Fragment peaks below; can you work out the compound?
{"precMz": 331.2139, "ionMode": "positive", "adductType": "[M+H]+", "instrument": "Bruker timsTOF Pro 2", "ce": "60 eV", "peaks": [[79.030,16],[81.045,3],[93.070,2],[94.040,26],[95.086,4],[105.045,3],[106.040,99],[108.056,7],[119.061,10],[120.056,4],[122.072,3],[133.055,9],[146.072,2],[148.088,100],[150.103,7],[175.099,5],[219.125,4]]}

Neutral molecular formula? C18H26N4O2
Proposed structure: N1(c2nccc(C(=O)N3CCOCC4(CCCC4)C3)n2)CCCC1
Chemical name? 10-[2-(pyrrolidin-1-yl)pyrimidine-4-carbonyl]-7-oxa-10-azaspiro[4.6]undecane
